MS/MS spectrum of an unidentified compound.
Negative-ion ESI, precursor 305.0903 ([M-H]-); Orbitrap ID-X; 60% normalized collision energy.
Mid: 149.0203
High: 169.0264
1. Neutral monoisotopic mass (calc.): 306.0980
2. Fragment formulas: 169.0264 C9H4F3-; 149.0203 C9H3F2-
3. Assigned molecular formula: C16H13F3N2O
4. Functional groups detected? amide; nitrile; benzene ring; trifluoromethyl; alkyne
5. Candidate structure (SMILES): N#CC1(CC(=O)NCC#Cc2ccc(C(F)(F)F)cc2)CC1
